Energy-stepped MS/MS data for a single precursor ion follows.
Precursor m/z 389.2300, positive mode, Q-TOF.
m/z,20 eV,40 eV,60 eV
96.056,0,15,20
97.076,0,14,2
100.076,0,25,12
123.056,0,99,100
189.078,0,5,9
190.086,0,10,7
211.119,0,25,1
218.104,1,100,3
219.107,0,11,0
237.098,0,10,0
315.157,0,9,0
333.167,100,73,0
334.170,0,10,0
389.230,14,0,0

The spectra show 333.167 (C15H21N6O3+) as the strongest signal at low energy, with 123.056 (C6H7N2O+) taking its place at high energy.
adduct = [M+H]+
formula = C19H28N6O3
smiles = CCc1c(C(=O)Nc2cnn(CC(=O)N3CCOCC3)c2)cnn1C(C)(C)C
